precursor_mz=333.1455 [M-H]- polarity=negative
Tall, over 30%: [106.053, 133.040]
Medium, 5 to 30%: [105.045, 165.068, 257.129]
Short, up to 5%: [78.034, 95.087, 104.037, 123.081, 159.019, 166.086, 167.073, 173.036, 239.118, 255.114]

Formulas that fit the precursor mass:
C17H22N2O5 (-0.3 ppm), C14H23FN2O6 (-3.7 ppm), C13H18N8O3 (+7.8 ppm); 49 CHNOPSFCl formulas within 10 ppm
Provide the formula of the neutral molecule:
C17H22N2O5
Fragment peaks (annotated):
257.129 C15H17N2O2-; 165.068 C8H9N2O2-; 133.040 C7H5N2O-; 106.053 C6H6N2-; 105.045 C6H5N2-
Canonical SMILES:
COC(=O)Nc1ccc(NC(=O)CC2(C(=O)O)CCCCC2)cc1
Instrument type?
Bruker timsTOF Pro 2
Collision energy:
60 eV
CCS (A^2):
187.6
